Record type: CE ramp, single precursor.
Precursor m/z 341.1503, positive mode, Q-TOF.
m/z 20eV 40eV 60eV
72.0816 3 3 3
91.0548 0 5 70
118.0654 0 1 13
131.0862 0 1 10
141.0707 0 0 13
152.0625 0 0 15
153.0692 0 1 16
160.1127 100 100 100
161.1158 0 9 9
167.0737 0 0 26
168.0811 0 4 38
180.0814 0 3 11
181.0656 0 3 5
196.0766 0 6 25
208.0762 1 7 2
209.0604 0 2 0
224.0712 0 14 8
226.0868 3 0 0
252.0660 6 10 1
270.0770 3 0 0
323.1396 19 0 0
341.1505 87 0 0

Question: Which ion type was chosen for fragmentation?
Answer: [M+H]+
Question: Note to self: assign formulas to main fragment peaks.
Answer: 323.1396 C19H19N2O3+; 252.0660 C15H10NO3+; 224.0712 C14H10NO2+; 196.0766 C13H10NO+; 180.0814 C13H10N+; 168.0811 C12H10N+; 160.1127 C11H14N+; 141.0707 C11H9+
Question: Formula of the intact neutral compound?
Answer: C19H20N2O4
Question: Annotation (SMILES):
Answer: O=C(O)c1cc(NC(=O)C(c2ccccc2)N2CCCC2)ccc1O
